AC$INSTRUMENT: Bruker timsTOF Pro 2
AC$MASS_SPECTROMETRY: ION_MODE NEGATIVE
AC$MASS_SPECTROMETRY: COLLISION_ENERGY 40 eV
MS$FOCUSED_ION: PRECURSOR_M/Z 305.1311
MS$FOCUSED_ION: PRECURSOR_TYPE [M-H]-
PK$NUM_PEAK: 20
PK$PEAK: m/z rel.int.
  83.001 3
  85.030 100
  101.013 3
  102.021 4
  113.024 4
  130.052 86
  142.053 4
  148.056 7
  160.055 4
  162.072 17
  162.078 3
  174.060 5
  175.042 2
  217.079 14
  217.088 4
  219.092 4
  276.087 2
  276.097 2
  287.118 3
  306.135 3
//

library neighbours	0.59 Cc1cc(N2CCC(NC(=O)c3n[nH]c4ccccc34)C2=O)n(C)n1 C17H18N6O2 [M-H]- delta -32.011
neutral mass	306.1380
formula	C16H19FN2O3
fragments	174.060 C10H7FN2-; 162.072 C10H9FN-; 148.056 C9H7FN-; 130.052 C5H8NO3-; 85.030 C4H5O2-
name	N-[2-(6-fluoro-1-methyl-1H-indol-3-yl)ethyl]-3-hydroxyoxolane-3-carboxamide
smiles	Cn1cc(CCNC(=O)C2(O)CCOC2)c2ccc(F)cc21
